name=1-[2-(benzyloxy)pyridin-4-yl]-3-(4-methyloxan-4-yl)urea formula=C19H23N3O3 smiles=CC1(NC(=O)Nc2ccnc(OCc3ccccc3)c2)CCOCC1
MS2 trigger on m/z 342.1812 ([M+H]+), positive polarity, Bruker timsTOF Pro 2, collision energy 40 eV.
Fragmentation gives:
strong (>30%): 91.0546 [C7H7+]
medium (5-30%): 201.1027 [C12H13N2O+] 123.0557 [C6H7N2O+]
weak (<5%): 149.0350 [C7H5N2O2+]
Collision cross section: 189.5
